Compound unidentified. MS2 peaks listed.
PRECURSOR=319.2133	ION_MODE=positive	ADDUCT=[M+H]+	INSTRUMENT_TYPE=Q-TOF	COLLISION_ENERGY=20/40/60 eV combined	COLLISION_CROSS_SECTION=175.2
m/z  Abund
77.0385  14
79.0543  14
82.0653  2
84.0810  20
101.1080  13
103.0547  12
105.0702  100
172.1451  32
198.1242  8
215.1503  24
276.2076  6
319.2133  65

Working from [M+H]+: M = 319.2133 - 1.0073 = 318.2060 Da.
15 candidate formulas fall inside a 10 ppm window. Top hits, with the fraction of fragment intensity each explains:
C10H26N10S -0.7 ppm, 79%
C17H26N4O2 +1.4 ppm, 100%
C10H23FN10O +6.3 ppm, 95%
C17H26N4O2 (+1.4 ppm, RDBE 7) gives the best fit to the product ions.
Peak-by-peak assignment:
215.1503 C9H19N4O2+, loss of C8H8
172.1451 C8H18N3O+, loss of C9H9NO
105.0702 C8H9+, loss of C9H18N4O2
84.0810 C5H10N+, loss of C12H17N3O2; tetrahydropyridinium (piperidine type)
77.0385 C6H5+, loss of C11H22N4O2; phenyl
The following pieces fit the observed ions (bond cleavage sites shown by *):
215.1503 *N1CCC(NC(=O)C(C)NC(N)=O)CC1
172.1451 *NC(C)C(=O)NC1CCN(*)CC1
105.0702 *C(C)c1ccccc1
84.0810 *C1CCN(*)CC1
Structure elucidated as CC(NC(N)=O)C(=O)NC1CCN(C(C)c2ccccc2)CC1; its formula is C17H26N4O2.
